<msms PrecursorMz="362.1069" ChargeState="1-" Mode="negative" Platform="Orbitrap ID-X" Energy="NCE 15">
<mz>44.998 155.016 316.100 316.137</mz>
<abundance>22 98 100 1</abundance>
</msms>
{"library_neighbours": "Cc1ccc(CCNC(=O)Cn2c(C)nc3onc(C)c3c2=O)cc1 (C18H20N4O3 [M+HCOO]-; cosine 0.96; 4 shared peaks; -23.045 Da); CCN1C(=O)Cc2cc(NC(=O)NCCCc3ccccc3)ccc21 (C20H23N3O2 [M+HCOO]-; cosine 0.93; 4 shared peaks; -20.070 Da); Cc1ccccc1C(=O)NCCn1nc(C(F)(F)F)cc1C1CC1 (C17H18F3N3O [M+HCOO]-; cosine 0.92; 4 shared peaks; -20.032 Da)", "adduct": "[M+HCOO]-", "formula": "C17H19NO3S", "fragments": "316.100 C17H18NO3S-", "rdbe": "9", "smiles": "Cc1ccc(S(=O)(=O)CCCC(=O)Nc2ccccc2)cc1", "name": "N-phenyl-4-tosylbutanamide"}
